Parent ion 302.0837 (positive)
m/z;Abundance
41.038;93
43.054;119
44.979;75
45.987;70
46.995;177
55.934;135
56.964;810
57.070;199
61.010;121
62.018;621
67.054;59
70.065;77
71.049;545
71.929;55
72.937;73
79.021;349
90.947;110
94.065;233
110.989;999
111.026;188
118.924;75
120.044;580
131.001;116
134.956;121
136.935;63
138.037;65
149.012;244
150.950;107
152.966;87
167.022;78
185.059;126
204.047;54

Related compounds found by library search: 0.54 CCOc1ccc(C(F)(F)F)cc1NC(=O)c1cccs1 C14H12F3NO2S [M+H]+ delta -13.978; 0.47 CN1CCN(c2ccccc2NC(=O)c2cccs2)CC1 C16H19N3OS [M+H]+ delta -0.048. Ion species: [M+H]+. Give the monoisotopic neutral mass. 301.0773. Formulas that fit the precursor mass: C16H15NO3S (-2.8 ppm), C14H9F2N5O (-3.6 ppm), C6H11ClF3N9 (-4.6 ppm); 22 CHNOPSFCl formulas within 5 ppm. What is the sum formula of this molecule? C16H15NO3S. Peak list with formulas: 120.044 C7H6NO+, 110.989 C5H3OS+, 94.065 C6H8N+, 71.049 C4H7O+, 57.070 C4H9+. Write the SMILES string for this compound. O=C(c1ccc(NC(=O)C2CCCO2)cc1)c1cccs1. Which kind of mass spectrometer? Orbitrap ID-X. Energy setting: NCE 60.
